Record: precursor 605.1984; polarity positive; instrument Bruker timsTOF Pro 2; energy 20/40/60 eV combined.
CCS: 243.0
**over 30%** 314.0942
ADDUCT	[2M+Na]+
NEUTRAL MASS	291.1041
FORMULA	C14H17N3O2S
